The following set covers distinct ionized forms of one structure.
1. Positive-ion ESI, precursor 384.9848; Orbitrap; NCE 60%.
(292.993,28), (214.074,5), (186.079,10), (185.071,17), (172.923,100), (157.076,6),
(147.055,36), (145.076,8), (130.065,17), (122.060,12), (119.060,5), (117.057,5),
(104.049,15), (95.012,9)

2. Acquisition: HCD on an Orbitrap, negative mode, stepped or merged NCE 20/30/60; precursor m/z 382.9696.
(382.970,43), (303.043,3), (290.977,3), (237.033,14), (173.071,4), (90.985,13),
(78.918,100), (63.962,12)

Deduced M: 383.9775 from 384.9848 as [M+H]+, 383.9769 from 382.9696 as [M-H]-.
1. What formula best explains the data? C14H13BrN2O4S
2. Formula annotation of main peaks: from the [M-H]- precursor, 237.033 C10H9N2O3S-; 173.071 C10H9N2O-; 90.985 C2H3O2S-; 78.918 Br-; 63.962 O2S-
3. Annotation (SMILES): O=C(Nc1cccc(N2CCCS2(=O)=O)c1)c1ccc(Br)o1
